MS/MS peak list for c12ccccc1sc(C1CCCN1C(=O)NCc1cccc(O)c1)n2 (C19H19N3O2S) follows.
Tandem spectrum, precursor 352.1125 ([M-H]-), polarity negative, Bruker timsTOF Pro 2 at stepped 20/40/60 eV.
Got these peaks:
dominant [>30%]:
134.007, 148.040, 352.114
intermediate [5-30%]:
120.045, 203.064
minor [<5%]:
93.034, 107.051, 120.049
